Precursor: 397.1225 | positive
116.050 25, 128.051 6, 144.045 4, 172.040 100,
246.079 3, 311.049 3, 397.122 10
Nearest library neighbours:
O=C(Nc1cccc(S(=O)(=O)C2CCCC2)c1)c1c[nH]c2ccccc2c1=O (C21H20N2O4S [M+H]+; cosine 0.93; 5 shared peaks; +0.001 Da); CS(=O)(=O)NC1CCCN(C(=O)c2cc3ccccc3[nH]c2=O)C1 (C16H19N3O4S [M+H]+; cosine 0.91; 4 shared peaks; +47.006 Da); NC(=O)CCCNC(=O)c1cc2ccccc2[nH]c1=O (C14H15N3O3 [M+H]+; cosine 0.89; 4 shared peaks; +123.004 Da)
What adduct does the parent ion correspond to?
[M+H]+
What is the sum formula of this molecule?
C21H20N2O4S
Any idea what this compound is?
N-[3-(cyclopentanesulfonyl)phenyl]-2-oxo-1,2-dihydroquinoline-3-carboxamide
Resolved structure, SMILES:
O=C(Nc1cccc(S(=O)(=O)C2CCCC2)c1)c1cc2ccccc2[nH]c1=O
Instrument:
Bruker timsTOF Pro 2
Which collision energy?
stepped 20/40/60 eV
CCS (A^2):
193.4
